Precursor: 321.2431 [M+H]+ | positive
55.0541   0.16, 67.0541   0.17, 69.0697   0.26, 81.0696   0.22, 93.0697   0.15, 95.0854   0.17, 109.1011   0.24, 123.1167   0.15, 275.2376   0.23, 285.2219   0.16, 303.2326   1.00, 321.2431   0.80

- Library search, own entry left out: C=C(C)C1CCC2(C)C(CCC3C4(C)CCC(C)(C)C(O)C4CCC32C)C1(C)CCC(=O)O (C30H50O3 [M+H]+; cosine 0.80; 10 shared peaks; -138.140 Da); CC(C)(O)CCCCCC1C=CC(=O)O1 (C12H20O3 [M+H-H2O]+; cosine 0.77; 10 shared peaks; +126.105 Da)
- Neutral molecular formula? C20H32O3
- Ontology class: Lipids and lipid-like molecules > Prenol lipids > Diterpenoids
- Structure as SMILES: CC1=C(CCC(C)CC(=O)O)C2(C)CCCC(C)(C)C2CC1=O
- Give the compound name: 5-[(8aS)-2,5,5,8a-tetramethyl-3-oxo-4a,6,7,8-tetrahydro-4H-naphthalen-1-yl]-3-methylpentanoic acid
- Which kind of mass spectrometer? Orbitrap ID-X
- CE: NCE 20/30/60 merged
